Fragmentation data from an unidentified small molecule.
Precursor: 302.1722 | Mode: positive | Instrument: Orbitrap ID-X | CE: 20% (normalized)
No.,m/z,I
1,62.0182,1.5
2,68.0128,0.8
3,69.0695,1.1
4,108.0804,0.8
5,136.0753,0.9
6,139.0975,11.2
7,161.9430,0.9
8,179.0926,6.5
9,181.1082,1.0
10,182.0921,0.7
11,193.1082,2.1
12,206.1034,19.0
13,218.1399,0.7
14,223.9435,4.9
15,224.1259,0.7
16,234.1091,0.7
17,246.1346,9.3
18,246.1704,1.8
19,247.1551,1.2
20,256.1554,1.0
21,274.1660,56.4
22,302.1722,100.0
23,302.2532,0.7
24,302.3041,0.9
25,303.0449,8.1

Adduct [M+H]+ -> M = 302.1722 - 1.0073 = 301.1649 Da
Neutral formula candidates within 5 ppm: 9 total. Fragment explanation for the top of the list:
C14H19N7O -0.6 ppm, 86%
C14H27N3S2 +0.9 ppm, 69%
C11H20FN7O2 -4.4 ppm, 21%
Fragment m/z 139.0975 (C6H11N4+) is derivable from C14H19N7O only; C14H27N3S2 lacks the atoms for it.
With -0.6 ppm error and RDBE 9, C14H19N7O fits the fragments better than the alternatives.
Product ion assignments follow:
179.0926 C8H11N4O+, loss of C6H9N3
139.0975 C6H11N4+, loss of C8H9N3O
Observed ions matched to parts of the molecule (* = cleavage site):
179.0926 *N(*)C(=O)c1cn(CC2CCC2)nn1
139.0975 *N1CC(C)Cn2ncnc21
Conclusion: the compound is C(C1CCC1)n1cc(C(=O)N2CC(C)Cn3ncnc32)nn1, formula C14H19N7O.
